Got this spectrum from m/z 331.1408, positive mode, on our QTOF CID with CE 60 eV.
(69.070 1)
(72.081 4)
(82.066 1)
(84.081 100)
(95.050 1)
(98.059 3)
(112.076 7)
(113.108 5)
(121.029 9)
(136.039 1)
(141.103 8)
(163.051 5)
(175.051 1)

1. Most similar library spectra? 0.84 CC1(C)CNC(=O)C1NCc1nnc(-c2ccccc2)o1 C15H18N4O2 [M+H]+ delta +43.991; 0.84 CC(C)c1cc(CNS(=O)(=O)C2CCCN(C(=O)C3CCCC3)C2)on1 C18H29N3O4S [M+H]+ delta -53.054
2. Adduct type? [M+H]+
3. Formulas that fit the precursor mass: C16H18N4O4 (+2.2 ppm), C12H23FO9 (+2.8 ppm), C15H22O8 (+6.2 ppm), C14H28Cl2O4 (-8.9 ppm); 55 CHNOPSFCl formulas within 10 ppm
4. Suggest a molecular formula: C16H18N4O4
5. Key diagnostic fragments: 72.081 = valine immonium
6. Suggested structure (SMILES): CC1(C)CNC(=O)C1NCc1nc(-c2ccc3c(c2)OCO3)no1
